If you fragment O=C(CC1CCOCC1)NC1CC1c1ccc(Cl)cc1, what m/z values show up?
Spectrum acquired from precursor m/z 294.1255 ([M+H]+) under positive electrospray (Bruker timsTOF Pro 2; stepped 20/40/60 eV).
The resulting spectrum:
168.058 999
83.050 902
151.031 578
116.062 436
115.055 413
125.016 329
127.076 219
294.126 54
Ion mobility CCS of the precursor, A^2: 176.9
